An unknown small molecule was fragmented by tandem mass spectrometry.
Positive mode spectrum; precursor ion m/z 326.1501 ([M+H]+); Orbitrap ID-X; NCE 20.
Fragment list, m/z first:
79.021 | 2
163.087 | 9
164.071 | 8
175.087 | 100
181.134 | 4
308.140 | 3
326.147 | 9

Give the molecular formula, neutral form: C18H19N3O3
Any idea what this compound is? 3-{[(1,3-dimethyl-2-oxo-2,3-dihydro-1H-benzimidazol-5-yl)methyl]amino}-4-methylbenzoic acid
Canonical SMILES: Cc1ccc(C(=O)O)cc1NCc1ccc2c(c1)n(C)c(=O)n2C
